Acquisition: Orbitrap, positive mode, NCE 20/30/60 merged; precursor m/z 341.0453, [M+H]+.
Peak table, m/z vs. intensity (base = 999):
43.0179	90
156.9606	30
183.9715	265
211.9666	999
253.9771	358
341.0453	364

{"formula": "C15H14Cl2N2O3", "smiles": "Cc1onc(-c2c(Cl)cccc2Cl)c1C(=O)N1CCOCC1"}
